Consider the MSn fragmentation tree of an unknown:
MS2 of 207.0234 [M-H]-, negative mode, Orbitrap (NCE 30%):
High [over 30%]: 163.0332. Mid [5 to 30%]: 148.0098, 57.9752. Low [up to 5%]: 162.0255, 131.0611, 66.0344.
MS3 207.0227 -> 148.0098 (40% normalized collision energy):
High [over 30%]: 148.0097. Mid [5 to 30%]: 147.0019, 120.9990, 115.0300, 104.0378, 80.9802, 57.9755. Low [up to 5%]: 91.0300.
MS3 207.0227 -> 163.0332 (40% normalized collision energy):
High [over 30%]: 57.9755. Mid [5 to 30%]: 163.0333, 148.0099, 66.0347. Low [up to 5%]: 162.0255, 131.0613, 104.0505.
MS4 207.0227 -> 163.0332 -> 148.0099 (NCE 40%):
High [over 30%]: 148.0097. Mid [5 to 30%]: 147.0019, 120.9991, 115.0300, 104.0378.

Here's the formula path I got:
C9H7N2O2S- -(C2H3O2)-> C7H4N2S-
C9H7N2O2S- -(CO2)-> C8H7N2S- -(CH3)-> C7H4N2S-
Based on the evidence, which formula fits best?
C9H8N2O2S
Putative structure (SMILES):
c1nc(C)c(-c2c[nH]cc2C(=O)O)s1
